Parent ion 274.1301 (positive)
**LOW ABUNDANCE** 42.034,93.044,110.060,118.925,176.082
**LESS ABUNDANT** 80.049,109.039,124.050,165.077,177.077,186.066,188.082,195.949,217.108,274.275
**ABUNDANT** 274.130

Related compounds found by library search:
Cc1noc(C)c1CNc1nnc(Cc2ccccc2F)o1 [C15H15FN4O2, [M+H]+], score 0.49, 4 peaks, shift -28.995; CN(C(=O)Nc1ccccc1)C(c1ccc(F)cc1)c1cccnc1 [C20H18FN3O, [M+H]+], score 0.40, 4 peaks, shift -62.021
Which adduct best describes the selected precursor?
[M+H]+
Formulas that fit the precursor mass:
C13H15N5O2 (+0.9 ppm), C9H20FNO7 (+1.6 ppm), C8H18F3N5S (-2.5 ppm); 8 CHNOPSFCl formulas within 5 ppm
What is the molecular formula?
C13H15N5O2
PRECURSOR_FORMULA:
C13H16N5O2+
Structure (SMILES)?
c12ncnc(N3CCC4(CNC(=O)C4)C3)c1c(C)no2
Which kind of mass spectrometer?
Orbitrap ID-X
Energy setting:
merged NCE 20/45/60
